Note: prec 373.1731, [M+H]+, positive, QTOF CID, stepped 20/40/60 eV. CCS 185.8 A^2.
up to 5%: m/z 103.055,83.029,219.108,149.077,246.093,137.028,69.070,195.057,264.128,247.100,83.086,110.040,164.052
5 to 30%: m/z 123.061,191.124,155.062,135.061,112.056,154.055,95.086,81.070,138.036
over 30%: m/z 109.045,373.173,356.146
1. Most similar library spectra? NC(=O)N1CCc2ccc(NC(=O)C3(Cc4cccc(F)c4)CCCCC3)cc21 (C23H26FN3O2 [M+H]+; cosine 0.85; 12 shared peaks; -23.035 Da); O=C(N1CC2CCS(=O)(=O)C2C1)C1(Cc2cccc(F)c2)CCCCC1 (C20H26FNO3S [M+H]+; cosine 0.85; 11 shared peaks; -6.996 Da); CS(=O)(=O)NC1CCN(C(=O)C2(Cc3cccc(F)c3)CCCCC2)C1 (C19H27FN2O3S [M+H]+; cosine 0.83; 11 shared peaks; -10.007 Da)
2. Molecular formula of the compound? C21H22F2N2O2
3. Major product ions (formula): 356.146 C21H20F2NO2+; 112.056 C6H7FN+; 109.045 C7H6F+
4. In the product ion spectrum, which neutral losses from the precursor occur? H3N (ammonia) to 356.146
5. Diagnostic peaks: 109.045 = fluorobenzyl
6. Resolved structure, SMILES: NC(=O)c1cc(NC(=O)C2(Cc3cccc(F)c3)CCCCC2)ccc1F
